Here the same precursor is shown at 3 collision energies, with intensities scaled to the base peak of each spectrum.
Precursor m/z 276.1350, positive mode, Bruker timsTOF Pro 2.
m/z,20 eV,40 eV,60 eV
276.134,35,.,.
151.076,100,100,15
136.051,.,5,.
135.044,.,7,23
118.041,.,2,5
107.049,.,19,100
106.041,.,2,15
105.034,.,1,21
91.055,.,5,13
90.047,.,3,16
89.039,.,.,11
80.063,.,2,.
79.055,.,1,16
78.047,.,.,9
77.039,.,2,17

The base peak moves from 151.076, C9H11O2+, at the lowest energy to 107.049, C7H7O+, at the highest.
{"adduct": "[M+H]+", "fragments": "151.076 C9H11O2+; 135.044 C8H7O2+; 107.049 C7H7O+; 106.041 C5H4N3+; 105.034 C7H5O+; 91.055 C7H7+; 90.047 C7H6+; 89.039 C7H5+", "formula": "C14H17N3O3", "smiles": "n1cnc(O)cc1N(C)Cc1ccc(OC)c(OC)c1"}
